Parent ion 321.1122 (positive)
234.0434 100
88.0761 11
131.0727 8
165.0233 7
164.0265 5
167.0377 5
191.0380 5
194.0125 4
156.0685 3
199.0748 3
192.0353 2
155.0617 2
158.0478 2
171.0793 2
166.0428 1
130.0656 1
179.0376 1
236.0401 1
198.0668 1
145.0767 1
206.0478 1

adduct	[M+H]+
formula	C15H17ClN4O2
smiles	Cc1cc(NC(=O)N2CCOCC2)nn1-c1ccccc1Cl
name	N-[1-(2-chlorophenyl)-5-methyl-1H-pyrazol-3-yl]morpholine-4-carboxamide
instrument	Bruker timsTOF Pro 2
collision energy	40 eV
ccs	175.6
